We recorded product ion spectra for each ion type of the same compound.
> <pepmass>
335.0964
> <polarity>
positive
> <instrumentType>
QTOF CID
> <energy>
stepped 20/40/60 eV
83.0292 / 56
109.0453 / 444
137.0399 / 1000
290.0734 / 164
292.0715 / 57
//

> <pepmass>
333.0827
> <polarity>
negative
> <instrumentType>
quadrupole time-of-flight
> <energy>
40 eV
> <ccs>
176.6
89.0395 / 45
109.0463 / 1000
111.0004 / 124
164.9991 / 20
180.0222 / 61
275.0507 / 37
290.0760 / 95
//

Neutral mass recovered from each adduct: 334.0891 from 335.0964 as [M+H]+, 334.0900 from 333.0827 as [M-H]-.
Question: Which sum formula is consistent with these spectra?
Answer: C17H16ClFN2O2
Question: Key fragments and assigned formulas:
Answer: from the [M-H]- precursor, 290.0760 C16H14ClFNO-; 180.0222 C9H7ClNO-; 111.0004 C6H4Cl-; 109.0463 C7H6F-; 89.0395 C7H5-
Question: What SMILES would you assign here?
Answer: Fc1ccc(C)c(C(=O)NC(C)(C(N)=O)c2cccc(Cl)c2)c1
